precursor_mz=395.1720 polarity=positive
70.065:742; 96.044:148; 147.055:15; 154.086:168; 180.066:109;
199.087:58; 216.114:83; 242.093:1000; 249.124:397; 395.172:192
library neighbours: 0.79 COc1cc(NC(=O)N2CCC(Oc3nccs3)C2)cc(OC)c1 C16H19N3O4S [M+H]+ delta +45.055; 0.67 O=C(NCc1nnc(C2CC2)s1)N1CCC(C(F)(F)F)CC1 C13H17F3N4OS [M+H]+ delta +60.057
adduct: [M+H]+
formula: C21H22N4O4
fragments: 249.124 C13H17N2O3+, 242.093 C13H12N3O2+, 70.065 C4H8N+
smiles: COc1cccc(NC(=O)N2CCC(Oc3cnc4ccccc4n3)C2)c1OC
instrument: Orbitrap ID-X
collision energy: NCE 20
